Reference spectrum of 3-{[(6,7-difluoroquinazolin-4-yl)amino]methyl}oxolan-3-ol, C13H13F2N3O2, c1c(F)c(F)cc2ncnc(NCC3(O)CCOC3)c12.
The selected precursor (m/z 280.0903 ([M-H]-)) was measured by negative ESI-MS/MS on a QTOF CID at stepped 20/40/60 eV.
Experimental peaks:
**Large** 180.0381 / 194.0536 / 280.0903
**Medium** 138.0141 / 153.0267 / 165.0268 / 167.0425 / 178.0220
CCS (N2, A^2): 168.7
